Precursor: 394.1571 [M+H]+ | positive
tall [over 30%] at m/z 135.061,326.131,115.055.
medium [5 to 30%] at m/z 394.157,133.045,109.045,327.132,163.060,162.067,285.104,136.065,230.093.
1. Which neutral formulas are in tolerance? C22H20FN3O3 (+2.4 ppm), C12H27ClF2N5O3P (-2.5 ppm), C14H24FN5O5S (+4.1 ppm), C15H17F2N9O2 (+6.3 ppm); 119 CHNOPSFCl formulas within 10 ppm
2. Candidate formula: C22H20FN3O3
3. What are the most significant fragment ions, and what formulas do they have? 326.131 C18H17FN3O2+, 135.061 C9H8F+, 133.045 C9H6F+, 115.055 C9H7+, 109.045 C7H6F+
4. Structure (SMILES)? O=C(Nc1ccc(OCc2noc(C3CC3)n2)cc1)C1(c2ccc(F)cc2)CC1
5. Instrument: Bruker timsTOF Pro 2
6. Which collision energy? stepped 20/40/60 eV
7. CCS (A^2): 204.7
